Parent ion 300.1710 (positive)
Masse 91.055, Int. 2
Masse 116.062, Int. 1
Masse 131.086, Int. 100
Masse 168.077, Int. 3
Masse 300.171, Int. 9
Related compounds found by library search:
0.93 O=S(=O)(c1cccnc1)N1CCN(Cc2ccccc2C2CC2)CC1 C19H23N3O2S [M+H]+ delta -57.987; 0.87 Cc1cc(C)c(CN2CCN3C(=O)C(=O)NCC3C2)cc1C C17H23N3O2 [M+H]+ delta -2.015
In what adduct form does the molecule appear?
[M+H]+
State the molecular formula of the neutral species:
C17H21N3O2
Parent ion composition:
C17H22N3O2+
Identify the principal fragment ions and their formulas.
168.077 C7H10N3O2+; 131.086 C10H11+
Anything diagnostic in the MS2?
91.055 = benzyl/tropylium
Q: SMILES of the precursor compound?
O=C1NCC2CN(Cc3cccc(C4CC4)c3)CCN2C1=O
MS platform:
Bruker timsTOF Pro 2
CE:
20 eV
Collision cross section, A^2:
180.5
